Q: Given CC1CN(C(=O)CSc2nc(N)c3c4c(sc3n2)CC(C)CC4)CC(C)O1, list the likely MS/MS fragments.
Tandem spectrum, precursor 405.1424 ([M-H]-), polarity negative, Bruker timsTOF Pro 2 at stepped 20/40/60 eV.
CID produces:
intense [over 30%]: 216.060 [C11H10N3S-] / 405.141 [C19H25N4O2S2-]. moderate [5 to 30%]: 290.043 [C13H12N3OS2-] / 174.012 [C8H4N3S-] / 262.047 [C12H12N3S2-] / 190.056 [C10H10N2S-]. faint [up to 5%]: 263.054.
Ion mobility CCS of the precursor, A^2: 212.6
